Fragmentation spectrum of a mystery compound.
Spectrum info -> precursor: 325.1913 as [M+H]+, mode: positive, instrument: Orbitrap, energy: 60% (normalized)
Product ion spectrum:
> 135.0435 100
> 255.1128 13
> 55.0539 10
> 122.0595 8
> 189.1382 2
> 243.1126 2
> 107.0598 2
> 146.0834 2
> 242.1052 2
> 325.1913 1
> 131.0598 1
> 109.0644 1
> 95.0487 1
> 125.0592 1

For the [M+H]+ case the neutral comes to 325.1913 - 1.0073 = 324.1840 Da.
The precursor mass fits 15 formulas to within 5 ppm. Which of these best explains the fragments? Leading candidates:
C20H24N2O2 +0.8 ppm, 100%
C14H30Cl2N4 -2.2 ppm, 87%
C17H25FN2O3 -2.8 ppm, 90%
C18H29O3P -4.3 ppm, 88%
Result: C20H24N2O2 explains the most MS/MS signal at +0.8 ppm, RDBE 10.
Main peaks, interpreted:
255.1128 C15H15N2O2+, loss of C5H10
135.0435 C8H7O2+, loss of C12H18N2; methylenedioxybenzyl or methoxybenzoyl
122.0595 C7H8NO+, loss of C13H17NO
55.0539 C4H7+, loss of C16H18N2O2
Structure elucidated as COc1ccc(C(=O)Nc2ccc(N3CCCCC3C)cc2)cc1; its formula is C20H24N2O2.
